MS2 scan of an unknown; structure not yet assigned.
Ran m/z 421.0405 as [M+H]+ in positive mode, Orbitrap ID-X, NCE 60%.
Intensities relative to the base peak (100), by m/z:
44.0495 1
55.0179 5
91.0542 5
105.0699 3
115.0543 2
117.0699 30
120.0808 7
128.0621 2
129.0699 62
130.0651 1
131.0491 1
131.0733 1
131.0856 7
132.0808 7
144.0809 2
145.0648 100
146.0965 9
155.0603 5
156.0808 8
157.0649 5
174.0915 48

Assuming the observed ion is [M+H]+, M is 421.0405 - 1.0073 = 420.0332 Da.
Allowing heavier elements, C18H17IN2O2 fits at -0.6 ppm (RDBE 11).
Subformula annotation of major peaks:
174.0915 C11H12NO+, loss of C7H6INO
146.0965 C10H12N+, loss of C8H6INO2
145.0648 C10H9O+, loss of C8H9IN2O
129.0699 C10H9+, loss of C8H9IN2O2
117.0699 C9H9+, loss of C9H9IN2O2
Bond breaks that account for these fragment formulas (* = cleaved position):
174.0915 *CN1CC(c2ccccc2)CC1=O
145.0648 *CC(CC(*)=O)c1ccccc1
117.0699 *CC(C*)c1ccccc1
Result: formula C18H17IN2O2, SMILES O=C(CN1CC(c2ccccc2)CC1=O)Nc1ccccc1I
